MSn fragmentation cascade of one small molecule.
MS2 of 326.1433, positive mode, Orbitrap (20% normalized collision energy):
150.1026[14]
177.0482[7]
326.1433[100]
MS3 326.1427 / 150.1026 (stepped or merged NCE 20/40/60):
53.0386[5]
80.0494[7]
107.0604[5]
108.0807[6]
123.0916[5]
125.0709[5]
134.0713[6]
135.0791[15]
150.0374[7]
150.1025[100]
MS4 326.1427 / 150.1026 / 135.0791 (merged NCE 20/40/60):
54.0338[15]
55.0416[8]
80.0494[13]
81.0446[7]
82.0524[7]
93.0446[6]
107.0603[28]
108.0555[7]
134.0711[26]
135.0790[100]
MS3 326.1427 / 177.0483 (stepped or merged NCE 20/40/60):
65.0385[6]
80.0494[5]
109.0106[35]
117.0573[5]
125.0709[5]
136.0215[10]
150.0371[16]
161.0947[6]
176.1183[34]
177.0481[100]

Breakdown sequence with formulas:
C17H20N5S+, minus C9H8N2S gives C8H12N3+, minus CH3 gives C7H9N3+
C17H20N5S+, minus C8H11N3 gives C9H9N2S+
Selected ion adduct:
[M+H]+
Neutral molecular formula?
C17H19N5S
Structure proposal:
N1(c2ncc(CC)cn2)CCN(c2nc3ccccc3s2)CC1
